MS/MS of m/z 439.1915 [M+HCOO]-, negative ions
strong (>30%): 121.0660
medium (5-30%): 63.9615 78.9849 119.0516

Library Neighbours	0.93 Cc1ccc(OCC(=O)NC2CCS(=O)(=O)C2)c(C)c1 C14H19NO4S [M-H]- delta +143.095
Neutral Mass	394.1926
Candidate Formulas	C20H36ClFS2 (+0.5 ppm), C12H30Cl2F2N8 (-1.4 ppm), C20H30N2O4S (+1.7 ppm), C19H35ClO4S (-2.9 ppm), C21H31FN2S2 (+5.1 ppm); 84 CHNOPSFCl formulas within 10 ppm
Formula	C20H30N2O4S
Fragments	121.0660 C8H9O-; 78.9849 CH3O2S-; 63.9615 O2S-
Smiles	Cc1ccc(OC2CCN(C(=O)NCC3(CS(C)(=O)=O)CC3)CC2)cc1C
Name	4-(3,4-dimethylphenoxy)-N-{[1-(methanesulfonylmethyl)cyclopropyl]methyl}piperidine-1-carboxamide
Instrument	Bruker timsTOF Pro 2
Collision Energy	60 eV
Ccs	216.4
